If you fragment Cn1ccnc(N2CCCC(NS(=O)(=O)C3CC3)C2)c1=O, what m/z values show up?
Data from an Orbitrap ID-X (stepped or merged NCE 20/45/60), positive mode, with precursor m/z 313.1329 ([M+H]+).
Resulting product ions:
67.054,2;
111.055,4;
123.055,3;
126.066,3;
138.066,20;
150.066,2;
151.086,5;
163.087,3;
164.082,44;
192.113,70;
313.133,100
